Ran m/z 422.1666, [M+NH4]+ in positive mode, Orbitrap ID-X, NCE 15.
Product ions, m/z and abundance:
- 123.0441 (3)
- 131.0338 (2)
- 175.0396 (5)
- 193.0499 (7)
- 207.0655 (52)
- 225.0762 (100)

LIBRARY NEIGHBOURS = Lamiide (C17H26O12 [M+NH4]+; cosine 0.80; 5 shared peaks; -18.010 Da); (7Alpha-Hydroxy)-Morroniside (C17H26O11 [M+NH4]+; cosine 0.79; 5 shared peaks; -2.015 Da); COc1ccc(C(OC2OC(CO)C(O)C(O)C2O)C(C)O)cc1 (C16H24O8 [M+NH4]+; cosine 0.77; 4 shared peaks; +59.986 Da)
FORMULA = C17H24O11
PRECURSOR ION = C17H28NO11+
FRAGMENTS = 225.0762 C11H13O5+; 207.0655 C11H11O4+; 193.0499 C10H9O4+; 175.0396 C10H7O3+
NP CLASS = Terpenoids / Monoterpenoids
SMILES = COC(=O)C1=COC(OC2OC(CO)C(O)C(O)C2O)C2C(CO)=CC(O)C12
NAME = Deacetylasperulosidic acid methyl ester
